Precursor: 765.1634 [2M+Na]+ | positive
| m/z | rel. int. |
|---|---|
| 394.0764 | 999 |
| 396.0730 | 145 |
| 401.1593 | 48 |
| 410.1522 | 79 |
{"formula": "C16H21NO5S2", "instrument": "Bruker timsTOF Pro 2", "collision_energy": "40 eV", "ccs": "275.5"}
